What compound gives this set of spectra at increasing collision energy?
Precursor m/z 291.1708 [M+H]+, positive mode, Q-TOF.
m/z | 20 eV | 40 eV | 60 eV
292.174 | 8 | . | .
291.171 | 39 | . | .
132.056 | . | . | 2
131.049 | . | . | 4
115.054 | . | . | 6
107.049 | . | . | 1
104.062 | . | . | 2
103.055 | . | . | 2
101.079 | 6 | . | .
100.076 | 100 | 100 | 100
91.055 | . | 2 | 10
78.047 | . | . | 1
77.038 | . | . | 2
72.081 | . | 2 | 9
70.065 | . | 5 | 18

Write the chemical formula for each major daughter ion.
100.076 C5H10NO+, 70.065 C4H8N+
Identify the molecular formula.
C16H22N2O3
SMILES:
C1COCCN1CC(=O)NC1(c2cccc(OC)c2)CC1
